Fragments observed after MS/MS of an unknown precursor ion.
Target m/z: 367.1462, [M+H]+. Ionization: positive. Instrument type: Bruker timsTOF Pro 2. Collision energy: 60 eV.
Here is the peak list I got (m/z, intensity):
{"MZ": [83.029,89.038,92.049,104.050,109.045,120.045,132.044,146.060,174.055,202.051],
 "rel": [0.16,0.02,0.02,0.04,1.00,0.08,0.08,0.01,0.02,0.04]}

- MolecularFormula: C21H19FN2O3
- Give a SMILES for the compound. C=CCN(Cc1ccccc1F)C(=O)c1ccc(N2C(=O)CCC2=O)cc1
- Name: 4-(2,5-dioxopyrrolidin-1-yl)-N-[(2-fluorophenyl)methyl]-N-(prop-2-en-1-yl)benzamide
